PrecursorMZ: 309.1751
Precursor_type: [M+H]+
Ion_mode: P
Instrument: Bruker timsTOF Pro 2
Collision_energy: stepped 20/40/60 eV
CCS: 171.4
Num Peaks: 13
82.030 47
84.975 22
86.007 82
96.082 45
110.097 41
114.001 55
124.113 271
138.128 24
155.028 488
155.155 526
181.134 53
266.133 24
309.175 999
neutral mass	308.1671
precursor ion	C15H25N4OS+
fragments	181.134 C10H17N2O+, 155.155 C9H19N2+, 155.028 C6H7N2OS+, 124.113 C8H14N+, 82.030 C4H4NO+
formula	C15H24N4OS
smiles	CNc1snc(C)c1C(=O)N1CCCC1C1CCCN1C
name	N,3-dimethyl-4-{1'-methyl-[2,2'-bipyrrolidine]-1-carbonyl}-1,2-thiazol-5-amine
